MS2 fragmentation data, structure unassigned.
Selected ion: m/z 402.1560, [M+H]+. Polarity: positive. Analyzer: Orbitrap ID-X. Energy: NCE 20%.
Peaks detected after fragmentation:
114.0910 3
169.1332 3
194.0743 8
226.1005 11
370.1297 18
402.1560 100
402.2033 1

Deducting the [M+H]+ adduct from the precursor gives 402.1560 - 1.0073 = 401.1487 Da.
My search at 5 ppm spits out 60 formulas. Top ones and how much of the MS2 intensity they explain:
C14H20F5N5O3 +0.2 ppm, 100%
C14H23N7O5S +1.5 ppm, 100%
C17H22F3N5OS -2.5 ppm, 100%
Coverage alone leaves C17H22F3N5OS and C14H20F5N5O3 tied. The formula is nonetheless C17H22F3N5OS (-2.5 ppm, RDBE 8).
Subformula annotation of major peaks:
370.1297 C16H19F3N5S+, loss of methanol (CH4O)
226.1005 C10H16N3OS+, loss of C7H7F3N2
194.0743 C9H12N3S+, loss of C8H11F3N2O
Formula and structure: C17H22F3N5OS; O(C)Cc1nsc(N2CCC(CN(C)c3cc(C(F)(F)F)ccn3)CC2)n1
